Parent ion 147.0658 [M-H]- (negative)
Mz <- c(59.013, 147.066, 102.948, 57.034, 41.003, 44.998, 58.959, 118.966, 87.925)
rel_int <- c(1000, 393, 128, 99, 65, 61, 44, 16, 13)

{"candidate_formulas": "C6H12O4 (-3.3 ppm)", "formula": "C6H12O4", "np_class": "Fatty acids / Fatty Acids and Conjugates / Hydroxy fatty acids", "smiles": "CC(O)(CCO)CC(=O)O", "name": "mevalonic acid", "instrument": "Orbitrap ID-X", "collision_energy": "merged NCE 15/20/60"}
